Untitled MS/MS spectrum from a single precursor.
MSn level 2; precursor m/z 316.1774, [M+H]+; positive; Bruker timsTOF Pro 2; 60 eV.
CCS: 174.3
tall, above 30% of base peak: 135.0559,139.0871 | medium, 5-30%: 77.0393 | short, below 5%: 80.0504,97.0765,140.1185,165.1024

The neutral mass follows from [M+H]+ as 316.1774 - 1.0073 = 315.1701 Da.
Entry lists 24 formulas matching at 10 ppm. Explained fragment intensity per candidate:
C16H21N5O2 +1.9 ppm, 100%
C11H22ClN9 +4.6 ppm, 100%
C11H19F2N9 -9.6 ppm, 100%
C14H20F3N5 +9.7 ppm, 100%
Spectrum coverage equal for C16H21N5O2 and C11H22ClN9. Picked C16H21N5O2, +1.9 ppm, RDBE 9.
Can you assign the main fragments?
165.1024 C9H13N2O+, loss of C7H9N3O
139.0871 C7H11N2O+, loss of C9H11N3O
135.0559 C7H7N2O+, loss of C9H15N3O
77.0393 C6H5+, loss of C10H17N5O2
Verdict: CC1C(c2nnc(C)o2)CCCN1C(=O)c1n[nH]c2c1CCC2 (formula C16H21N5O2).
